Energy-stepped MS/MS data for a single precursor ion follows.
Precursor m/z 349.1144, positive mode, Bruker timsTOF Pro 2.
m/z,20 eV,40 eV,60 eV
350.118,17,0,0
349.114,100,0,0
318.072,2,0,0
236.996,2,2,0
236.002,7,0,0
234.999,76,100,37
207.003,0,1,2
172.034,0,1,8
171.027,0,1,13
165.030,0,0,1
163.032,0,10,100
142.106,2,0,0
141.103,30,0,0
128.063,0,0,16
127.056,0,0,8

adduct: [M+H]+
fragments: 234.999 C12H8ClOS+, 171.027 C11H7S+, 141.103 C7H13N2O+
formula: C18H21ClN2OS
smiles: CNCC1CCN(C(=O)c2cc(C)c(-c3cccc(Cl)c3)s2)C1
